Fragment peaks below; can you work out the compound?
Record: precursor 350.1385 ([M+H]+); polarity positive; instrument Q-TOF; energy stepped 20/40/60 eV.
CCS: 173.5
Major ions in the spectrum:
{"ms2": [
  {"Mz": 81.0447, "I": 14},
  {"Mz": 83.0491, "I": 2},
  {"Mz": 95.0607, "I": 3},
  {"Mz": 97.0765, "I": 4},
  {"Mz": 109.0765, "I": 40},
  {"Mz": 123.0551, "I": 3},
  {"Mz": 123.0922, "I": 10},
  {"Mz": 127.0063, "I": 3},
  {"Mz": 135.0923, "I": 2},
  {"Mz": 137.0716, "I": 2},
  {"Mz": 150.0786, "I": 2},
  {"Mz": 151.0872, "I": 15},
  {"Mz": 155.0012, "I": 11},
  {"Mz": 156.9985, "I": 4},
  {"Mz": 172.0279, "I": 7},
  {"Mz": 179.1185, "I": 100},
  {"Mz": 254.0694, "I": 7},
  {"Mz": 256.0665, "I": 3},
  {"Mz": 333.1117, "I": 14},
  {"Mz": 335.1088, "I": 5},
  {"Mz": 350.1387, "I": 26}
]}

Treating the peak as [M+H]+ leaves a neutral of 350.1385 - 1.0073 = 349.1312 Da.
Taking C16H20ClN5O2 from the 71 candidates at 10 ppm (+1.9 ppm error, RDBE 9).
Product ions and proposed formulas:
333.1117 C16H18ClN4O2+, loss of ammonia (H3N)
254.0694 C11H13ClN3O2+, loss of C5H8N2
179.1185 C10H15N2O+, loss of C6H6ClN3O
172.0279 C6H7ClN3O+, loss of C10H14N2O
155.0012 C6H4ClN2O+, loss of C10H17N3O
151.0872 C8H11N2O+, loss of C8H10ClN3O
123.0922 C7H11N2+, loss of C9H10ClN3O2
109.0765 C6H9N2+, loss of C10H12ClN3O2
81.0447 C4H5N2+, loss of C12H16ClN3O2
Bond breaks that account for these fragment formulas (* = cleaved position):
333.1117 *C(=O)c1cnc(NC2CCCOC2c2cnn(CC)c2)c(Cl)c1
254.0694 *C1OCCCC1Nc1ncc(C(N)=O)cc1Cl
179.1185 *C1CCCOC1c1cnn(CC)c1
172.0279 *Nc1ncc(C(N)=O)cc1Cl
Best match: CCn1cc(C2OCCCC2Nc2ncc(C(N)=O)cc2Cl)cn1 [C16H20ClN5O2]
